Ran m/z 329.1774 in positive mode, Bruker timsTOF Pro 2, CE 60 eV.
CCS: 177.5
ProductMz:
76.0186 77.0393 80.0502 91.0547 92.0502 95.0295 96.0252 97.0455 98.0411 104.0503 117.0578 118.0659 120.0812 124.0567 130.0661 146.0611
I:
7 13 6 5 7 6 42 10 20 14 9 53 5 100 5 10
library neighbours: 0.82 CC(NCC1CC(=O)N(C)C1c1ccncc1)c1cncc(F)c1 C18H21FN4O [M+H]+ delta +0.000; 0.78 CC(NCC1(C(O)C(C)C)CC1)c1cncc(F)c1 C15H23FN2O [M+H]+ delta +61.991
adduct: [M+H]+
candidate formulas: C12H29ClN4O2S (+0.5 ppm), C18H21FN4O (+0.6 ppm), C15H25FN4OS (-9.7 ppm); 39 CHNOPSFCl formulas within 10 ppm
formula: C18H21FN4O
smiles: CC(NCC1CC(=O)N(C)C1c1cccnc1)c1cncc(F)c1
